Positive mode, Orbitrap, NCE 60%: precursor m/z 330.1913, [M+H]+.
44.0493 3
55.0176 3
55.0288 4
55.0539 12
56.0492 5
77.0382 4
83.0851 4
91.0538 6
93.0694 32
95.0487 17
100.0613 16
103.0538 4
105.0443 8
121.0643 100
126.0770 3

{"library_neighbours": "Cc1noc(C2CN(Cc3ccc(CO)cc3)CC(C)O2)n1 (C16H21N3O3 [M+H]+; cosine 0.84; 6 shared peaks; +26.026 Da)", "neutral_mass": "329.1852", "formula": "C17H23N5O2", "diagnostic_ions": "77.0382 = phenyl", "rdbe": "9", "groups": "amide; benzene ring", "smiles": "CC(Oc1ccccc1)C(=O)NCc1nnnn1C1CCCCC1"}
